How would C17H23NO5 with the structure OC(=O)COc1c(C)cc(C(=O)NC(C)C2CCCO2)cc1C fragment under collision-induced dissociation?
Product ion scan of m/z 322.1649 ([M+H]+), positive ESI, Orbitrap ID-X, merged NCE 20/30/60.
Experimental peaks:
[207.0652 (100)[C11H11O4+] 149.0594 (55)[C9H9O2+] 322.1647 (15)[C17H24NO5+] 120.0567 (6)[C8H8O+] 137.0595 (5)[C8H9O2+] 91.0539 (5)[C7H7+] 121.0645 (5)[C8H9O+] 148.0517 (4)[C9H8O2+] 93.0695 (3)[C7H9+] 105.0696 (2)[C8H9+] 95.0488 (2)[C6H7O+]]
